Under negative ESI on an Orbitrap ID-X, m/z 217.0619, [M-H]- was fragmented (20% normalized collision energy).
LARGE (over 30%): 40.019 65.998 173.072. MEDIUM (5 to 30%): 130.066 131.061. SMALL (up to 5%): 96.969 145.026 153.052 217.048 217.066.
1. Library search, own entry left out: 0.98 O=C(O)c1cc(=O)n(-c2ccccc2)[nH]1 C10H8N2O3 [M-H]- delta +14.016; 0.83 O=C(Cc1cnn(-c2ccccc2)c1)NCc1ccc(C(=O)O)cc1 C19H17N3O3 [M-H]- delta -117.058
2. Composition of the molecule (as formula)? C11H10N2O3
3. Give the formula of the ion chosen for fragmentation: C11H9N2O3-
4. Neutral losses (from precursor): CO2 (carbon dioxide) to 173.072
5. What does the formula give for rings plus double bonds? 8
6. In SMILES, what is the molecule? Cc1ccc(-n2[nH]c(C(=O)O)cc2=O)cc1
